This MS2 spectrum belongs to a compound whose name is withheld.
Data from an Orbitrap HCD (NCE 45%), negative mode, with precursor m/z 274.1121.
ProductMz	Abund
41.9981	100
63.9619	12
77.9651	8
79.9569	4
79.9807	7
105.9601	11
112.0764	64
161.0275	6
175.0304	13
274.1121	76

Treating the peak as [M-H]- leaves a neutral of 274.1121 + 1.0073 = 275.1194 Da.
Candidate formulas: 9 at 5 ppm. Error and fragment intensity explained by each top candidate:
C10H15F2N5O2 0.0 ppm, 81%
C12H21NO4S +0.9 ppm, 100%
C13H14FN5O +4.1 ppm, 75%
The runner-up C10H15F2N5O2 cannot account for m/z 63.9619, which C12H21NO4S explains as O2S-.
Given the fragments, C12H21NO4S is the most plausible formula (+0.9 ppm; RDBE 3).
Top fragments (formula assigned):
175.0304 C6H9NO3S-, loss of C6H11O
161.0275 C6H9O3S-, loss of C6H11NO
112.0764 C6H10NO-, loss of C6H10O3S
105.9601 CNO3S-, loss of C11H20O
79.9807 H2NO2S-, loss of C12H18O2
79.9569 O3S-, loss of C12H20NO
77.9651 NO2S-, loss of C12H20O2
63.9619 O2S-, loss of C12H20NO2
41.9981 CNO-, loss of C11H20O3S; cyanate
Best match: S(=O)(=O)(CC1CCCCO1)NC(=O)C1CCCC1 [C12H21NO4S]
